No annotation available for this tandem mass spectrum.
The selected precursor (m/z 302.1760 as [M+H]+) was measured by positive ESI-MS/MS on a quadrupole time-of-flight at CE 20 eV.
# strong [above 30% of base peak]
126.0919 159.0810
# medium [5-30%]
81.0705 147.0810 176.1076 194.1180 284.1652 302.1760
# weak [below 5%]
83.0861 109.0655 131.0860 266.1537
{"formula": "C18H23NO3", "smiles": "Cc1cccc(CC(CNC(=O)C2CC=CCC2)C(=O)O)c1", "name": "3-[(cyclohex-3-en-1-yl)formamido]-2-[(3-methylphenyl)methyl]propanoic acid"}
